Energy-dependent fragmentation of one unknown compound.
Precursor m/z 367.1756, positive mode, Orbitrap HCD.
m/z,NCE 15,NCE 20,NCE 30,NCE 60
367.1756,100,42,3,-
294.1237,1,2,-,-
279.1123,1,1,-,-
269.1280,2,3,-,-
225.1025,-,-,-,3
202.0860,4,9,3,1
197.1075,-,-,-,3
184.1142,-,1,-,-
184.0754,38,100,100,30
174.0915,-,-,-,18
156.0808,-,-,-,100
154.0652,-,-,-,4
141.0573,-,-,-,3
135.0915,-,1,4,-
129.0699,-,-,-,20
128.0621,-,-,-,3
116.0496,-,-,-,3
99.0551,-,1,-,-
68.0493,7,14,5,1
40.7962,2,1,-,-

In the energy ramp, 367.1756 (C20H23N4O3+) starts as the base peak and 156.0808 (C11H10N+) ends as it.
1. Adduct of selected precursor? [M+H]+
2. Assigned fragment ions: 184.0754 C12H10NO+; 156.0808 C11H10N+; 68.0493 C4H6N+
3. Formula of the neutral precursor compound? C20H22N4O3
4. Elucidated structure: CCc1nnc(C2CC(O)CN2C(=O)c2cc3ccc(C)cc3nc2C)o1
